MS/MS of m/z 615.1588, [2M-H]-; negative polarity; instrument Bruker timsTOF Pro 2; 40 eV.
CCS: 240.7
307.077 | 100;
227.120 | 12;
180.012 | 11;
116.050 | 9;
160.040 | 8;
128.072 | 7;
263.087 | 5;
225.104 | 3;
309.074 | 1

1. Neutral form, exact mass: 308.0831
2. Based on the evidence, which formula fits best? C14H16N2O4S
3. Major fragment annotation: 180.012 C8H6NO2S-; 128.072 C6H10NO2-; 116.050 C8H6N-
4. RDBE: 8
5. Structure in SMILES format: N#Cc1cccc(CS(=O)(=O)N(CC(=O)O)C2CCC2)c1
